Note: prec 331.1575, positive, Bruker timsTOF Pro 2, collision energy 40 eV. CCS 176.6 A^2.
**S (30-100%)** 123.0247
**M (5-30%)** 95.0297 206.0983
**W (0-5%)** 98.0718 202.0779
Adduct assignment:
[M+H]+
Top-ranked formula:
C17H19FN4O2
Structural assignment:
Cn1ccc(NC(=O)C2CCCN(C(=O)c3ccc(F)cc3)C2)n1
What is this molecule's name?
1-(4-fluorobenzoyl)-N-(1-methyl-1H-pyrazol-3-yl)piperidine-3-carboxamide
